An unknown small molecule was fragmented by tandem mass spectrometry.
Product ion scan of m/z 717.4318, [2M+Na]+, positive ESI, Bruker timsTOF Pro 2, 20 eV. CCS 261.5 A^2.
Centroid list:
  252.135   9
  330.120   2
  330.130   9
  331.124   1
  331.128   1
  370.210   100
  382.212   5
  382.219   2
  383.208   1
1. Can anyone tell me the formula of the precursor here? C38H58N6NaO6+
2. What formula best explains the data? C19H29N3O3
3. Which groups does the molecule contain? aniline nitrogen, urea, benzene ring
4. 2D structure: C(C)(NC(=O)N(C)CC1CN(CC)c2ccccc2O1)C1CCCO1
